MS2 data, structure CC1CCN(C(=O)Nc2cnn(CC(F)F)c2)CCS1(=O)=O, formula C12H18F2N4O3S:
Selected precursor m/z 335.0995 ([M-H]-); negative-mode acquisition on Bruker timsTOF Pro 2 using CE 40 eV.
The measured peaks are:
* 63.9636 ; intensité 57 (O2S-)
* 81.0339 ; intensité 4 (C5H5O-)
* 82.0305 ; intensité 4
* 90.9863 ; intensité 48 (C2H3O2S-)
* 108.0204 ; intensité 7 (C4H2N3O-)
* 124.0762 ; intensité 5 (C7H10NO-)
* 146.0530 ; intensité 4 (C5H6F2N3-)
* 162.0593 ; intensité 100 (C6H12NO2S-)
CCS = 175.5
